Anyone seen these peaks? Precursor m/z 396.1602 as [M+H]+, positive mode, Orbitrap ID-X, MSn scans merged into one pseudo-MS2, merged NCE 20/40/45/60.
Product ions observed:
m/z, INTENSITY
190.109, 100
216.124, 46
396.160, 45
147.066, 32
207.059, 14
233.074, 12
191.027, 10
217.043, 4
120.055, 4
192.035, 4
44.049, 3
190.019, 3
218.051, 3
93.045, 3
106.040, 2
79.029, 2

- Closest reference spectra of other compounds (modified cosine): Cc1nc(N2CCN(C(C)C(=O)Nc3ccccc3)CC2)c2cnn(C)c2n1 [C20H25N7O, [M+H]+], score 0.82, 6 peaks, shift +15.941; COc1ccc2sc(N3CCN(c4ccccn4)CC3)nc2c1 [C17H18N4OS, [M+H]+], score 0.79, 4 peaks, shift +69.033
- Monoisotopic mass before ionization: 395.1528
- Suggest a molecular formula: C19H21N7OS
- Annotate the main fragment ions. 216.124 C11H14N5+; 190.109 C9H12N5+; 147.066 C7H7N4+
- RDBE: 13
- Annotated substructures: methoxy, benzene ring, piperazine, pyrazole, thiazole, pyrimidine
- Which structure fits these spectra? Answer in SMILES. C1CN(c2nc3c(OC)cccc3s2)CCN1c1nc(C)nc2c1cnn2C
